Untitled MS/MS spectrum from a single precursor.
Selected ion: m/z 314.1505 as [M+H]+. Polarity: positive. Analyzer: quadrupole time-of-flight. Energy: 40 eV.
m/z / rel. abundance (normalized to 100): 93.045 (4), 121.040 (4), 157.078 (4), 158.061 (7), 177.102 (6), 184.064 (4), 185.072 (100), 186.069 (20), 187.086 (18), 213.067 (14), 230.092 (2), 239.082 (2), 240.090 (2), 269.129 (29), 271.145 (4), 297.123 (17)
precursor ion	C17H20N3O3+
neutral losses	H3N (ammonia) to 297.123, CH3NO (formamide (or NH3 + CO)) to 269.129
formula	C17H19N3O3
groups	amide; benzene ring; pyridine
name	3-{[5-(2-methylbutanamido)pyridin-2-yl]oxy}benzamide
smiles	c1(Oc2ccc(NC(=O)C(C)CC)cn2)cccc(C(N)=O)c1
